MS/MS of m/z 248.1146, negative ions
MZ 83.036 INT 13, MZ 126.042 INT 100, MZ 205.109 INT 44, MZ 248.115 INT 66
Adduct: [M-H]-
Candidate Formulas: C6H16ClN9 (+0.6 ppm), C6H15F4N5O (+2.4 ppm), C11H15N5O2 (-2.8 ppm), C9H20N3O3P (-9.4 ppm); 9 CHNOPSFCl formulas within 10 ppm
Formula: C11H15N5O2
Smiles: NC(=O)c1[nH]nnc1NC(=O)CC1=CCCCC1
Instrument: Bruker timsTOF Pro 2
Collision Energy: 20 eV
Ccs: 168.7
